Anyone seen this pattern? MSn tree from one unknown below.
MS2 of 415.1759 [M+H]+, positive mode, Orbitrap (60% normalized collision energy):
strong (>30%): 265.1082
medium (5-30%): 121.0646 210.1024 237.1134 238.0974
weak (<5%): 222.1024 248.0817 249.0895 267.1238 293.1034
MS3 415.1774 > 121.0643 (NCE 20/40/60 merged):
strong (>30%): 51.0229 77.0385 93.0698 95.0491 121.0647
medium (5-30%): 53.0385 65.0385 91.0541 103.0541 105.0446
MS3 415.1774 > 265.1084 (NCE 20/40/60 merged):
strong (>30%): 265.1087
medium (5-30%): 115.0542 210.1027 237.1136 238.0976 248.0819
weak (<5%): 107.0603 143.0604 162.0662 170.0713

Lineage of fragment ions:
C24H23N4O3+ -(C16H14N4O2)-> C8H9O+
C24H23N4O3+ -(C9H10O2)-> C15H13N4O+
{"formula": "C24H22N4O3", "smiles": "CC(Oc1ccccc1)C(=O)N1CCc2c(nc3cc(-c4ccccc4)[nH]n3c2=O)C1"}
